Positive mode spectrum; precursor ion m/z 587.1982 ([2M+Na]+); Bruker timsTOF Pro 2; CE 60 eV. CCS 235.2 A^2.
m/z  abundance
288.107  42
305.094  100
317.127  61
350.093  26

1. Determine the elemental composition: C13H18N2O3S
